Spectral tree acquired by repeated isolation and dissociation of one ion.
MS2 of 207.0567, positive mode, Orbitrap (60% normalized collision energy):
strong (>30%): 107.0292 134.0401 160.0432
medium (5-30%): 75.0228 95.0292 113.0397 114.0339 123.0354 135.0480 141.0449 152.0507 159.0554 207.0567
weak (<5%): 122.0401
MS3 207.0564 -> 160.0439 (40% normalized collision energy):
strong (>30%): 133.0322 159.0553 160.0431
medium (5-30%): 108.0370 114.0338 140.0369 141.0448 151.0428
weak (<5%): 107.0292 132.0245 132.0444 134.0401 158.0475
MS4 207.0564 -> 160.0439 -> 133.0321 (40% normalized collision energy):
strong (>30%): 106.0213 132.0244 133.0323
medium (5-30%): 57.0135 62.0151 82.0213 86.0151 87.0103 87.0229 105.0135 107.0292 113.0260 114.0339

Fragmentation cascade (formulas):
C10H8FN2O2+ -(CH3O2)-> C9H5FN2+ -(CHN)-> C8H4FN+
1. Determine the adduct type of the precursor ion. [M+H]+
2. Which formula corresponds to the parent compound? C10H7FN2O2
3. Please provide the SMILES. O=C(O)c1ccn(-c2ccccc2F)n1
